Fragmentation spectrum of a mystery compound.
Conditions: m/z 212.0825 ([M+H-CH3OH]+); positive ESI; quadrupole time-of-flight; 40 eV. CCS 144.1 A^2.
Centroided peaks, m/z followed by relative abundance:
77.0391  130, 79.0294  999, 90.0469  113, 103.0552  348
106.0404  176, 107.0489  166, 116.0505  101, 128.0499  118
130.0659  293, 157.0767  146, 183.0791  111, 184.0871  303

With [M+H-CH3OH]+ as the ion type, we get M = 212.0825 + 31.0189 = 243.1014.
Accurate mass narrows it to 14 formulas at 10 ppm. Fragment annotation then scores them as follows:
C5H15ClFN7O +1.5 ppm, 44%
C10H14FN3O3 -2.0 ppm, 82%
C13H13N3O2 +2.7 ppm, 100%
C11H18NO3P -4.1 ppm, 38%
The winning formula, C13H13N3O2, shows a +2.7 ppm deviation and RDBE 9.
Here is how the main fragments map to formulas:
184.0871 C11H10N3+, loss of carbon monoxide (CO)
107.0489 C7H7O+, loss of C5H3N3
106.0404 C5H4N3+, loss of C7H6O
103.0552 C8H7+, loss of C4H3N3O
79.0294 C4H3N2+, loss of C8H7NO
Pieces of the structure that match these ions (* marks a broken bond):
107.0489 *OC(*)c1ccccc1
79.0294 *c1cnccn1
The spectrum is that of (2R)-2-methoxy-2-phenyl-N-(pyrazin-2-yl)acetamide, C13H13N3O2, SMILES COC(C(=O)Nc1cnccn1)c1ccccc1.
